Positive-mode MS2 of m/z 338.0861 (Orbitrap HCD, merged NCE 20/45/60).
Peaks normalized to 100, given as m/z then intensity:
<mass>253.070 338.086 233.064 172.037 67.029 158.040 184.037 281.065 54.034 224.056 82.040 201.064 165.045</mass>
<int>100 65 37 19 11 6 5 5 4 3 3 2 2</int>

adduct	[M+H]+
candidate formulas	C8H18ClF2N5O3S (+0.4 ppm), C14H10F3N5O2 (+0.5 ppm), C11H19F4NO2S2 (-1.5 ppm), C12H21ClN3O2PS (+2.3 ppm); 40 CHNOPSFCl formulas within 5 ppm
formula	C14H10F3N5O2
fragments	224.056 C11H6N5O+
smiles	Cn1nc(-c2ccc(C(F)(F)F)cc2)nc2c(=O)n(C)c(=O)nc1-2
name	Walrycin B
